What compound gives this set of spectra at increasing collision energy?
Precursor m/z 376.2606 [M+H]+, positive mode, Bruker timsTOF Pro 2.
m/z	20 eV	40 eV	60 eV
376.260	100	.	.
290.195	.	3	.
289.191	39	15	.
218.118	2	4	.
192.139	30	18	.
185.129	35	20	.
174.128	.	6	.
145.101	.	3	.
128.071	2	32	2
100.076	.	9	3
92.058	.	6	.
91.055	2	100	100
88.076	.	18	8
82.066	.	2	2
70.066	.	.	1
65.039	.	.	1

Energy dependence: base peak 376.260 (C21H34N3O3+) at low CE -> 91.055 (C7H7+) at high CE.
{"formula": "C21H33N3O3", "smiles": "CC(C)(CNC(=O)N1CCC(COCc2ccccc2)C1)N1CCOCC1"}
